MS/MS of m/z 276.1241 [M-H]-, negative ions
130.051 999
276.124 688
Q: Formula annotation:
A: C15H19NO4
Q: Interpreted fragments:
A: 130.051 C5H8NO3-
Q: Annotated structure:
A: Cc1ccccc1CCC(=O)N1CCOC(C(=O)O)C1
Q: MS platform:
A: Bruker timsTOF Pro 2
Q: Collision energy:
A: 20 eV
Q: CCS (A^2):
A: 234.7
